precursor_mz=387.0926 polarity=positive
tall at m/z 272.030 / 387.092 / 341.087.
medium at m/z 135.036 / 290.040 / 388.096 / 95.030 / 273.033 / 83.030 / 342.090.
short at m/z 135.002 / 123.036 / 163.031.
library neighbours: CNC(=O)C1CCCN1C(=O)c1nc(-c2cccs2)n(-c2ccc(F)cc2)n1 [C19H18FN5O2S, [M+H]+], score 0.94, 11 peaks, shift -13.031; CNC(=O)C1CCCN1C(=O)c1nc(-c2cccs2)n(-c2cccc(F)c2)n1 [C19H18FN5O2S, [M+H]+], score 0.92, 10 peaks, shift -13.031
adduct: [M+H]+
formula: C18H15FN4O3S
precursor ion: C18H16FN4O3S+
fragments: 341.087 C17H14FN4OS+, 272.030 C13H7FN3OS+, 95.030 C6H4F+
neutral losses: CH2O2 (formic acid (or H2O + CO)) to 341.087
smiles: O=C(O)C1CCCN1C(=O)c1nc(-c2cccs2)n(-c2ccc(F)cc2)n1
name: 1-[1-(4-fluorophenyl)-5-(thiophen-2-yl)-1H-1,2,4-triazole-3-carbonyl]pyrrolidine-2-carboxylic acid
instrument: Bruker timsTOF Pro 2
collision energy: 20/40/60 eV combined
ccs: 188.7
